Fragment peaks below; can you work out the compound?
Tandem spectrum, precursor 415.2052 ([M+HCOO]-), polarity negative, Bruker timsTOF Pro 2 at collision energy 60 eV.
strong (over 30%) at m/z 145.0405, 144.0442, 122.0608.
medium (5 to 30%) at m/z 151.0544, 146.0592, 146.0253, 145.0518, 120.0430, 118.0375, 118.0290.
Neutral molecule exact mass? 370.2068. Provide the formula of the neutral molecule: C19H28F2N2O3. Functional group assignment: urea; benzene ring. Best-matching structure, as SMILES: CC(C)(C)C1OCCC1CNC(=O)NCc1cccc(OCC(F)F)c1. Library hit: 3-{[(2S,3R)-2-tert-butyloxolan-3-yl]methyl}-1-{[3-(2,2-difluoroethoxy)phenyl]methyl}urea.
